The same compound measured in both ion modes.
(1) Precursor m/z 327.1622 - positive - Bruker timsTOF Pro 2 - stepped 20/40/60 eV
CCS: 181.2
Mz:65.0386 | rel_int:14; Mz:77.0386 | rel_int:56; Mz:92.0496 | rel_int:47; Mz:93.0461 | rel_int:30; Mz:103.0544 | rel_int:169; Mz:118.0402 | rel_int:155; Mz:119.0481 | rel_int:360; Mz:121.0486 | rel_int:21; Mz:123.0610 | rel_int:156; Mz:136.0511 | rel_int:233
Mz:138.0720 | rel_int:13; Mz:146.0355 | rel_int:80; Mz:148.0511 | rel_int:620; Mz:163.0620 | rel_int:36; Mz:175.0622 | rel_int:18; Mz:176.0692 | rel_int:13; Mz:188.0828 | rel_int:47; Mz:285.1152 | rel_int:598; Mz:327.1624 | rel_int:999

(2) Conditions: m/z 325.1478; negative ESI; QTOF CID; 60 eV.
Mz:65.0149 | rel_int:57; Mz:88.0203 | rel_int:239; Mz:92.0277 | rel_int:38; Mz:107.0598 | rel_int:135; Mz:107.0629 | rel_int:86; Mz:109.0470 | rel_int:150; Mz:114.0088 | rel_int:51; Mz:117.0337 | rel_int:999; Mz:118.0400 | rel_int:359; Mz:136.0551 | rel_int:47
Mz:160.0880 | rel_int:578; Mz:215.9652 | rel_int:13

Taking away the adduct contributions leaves 326.1549 from 327.1622 as [M+H]+, 326.1551 from 325.1478 as [M-H]-.
{"formula": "C18H19FN4O", "fragments": "from the [M-H]- precursor, 160.0880 C9H10N3-, 136.0551 C8H7FN-, 109.0470 C7H6F-", "smiles": "CC(C)n1ncc2cc(C(=O)NCCc3ccc(F)cc3)cnc21"}
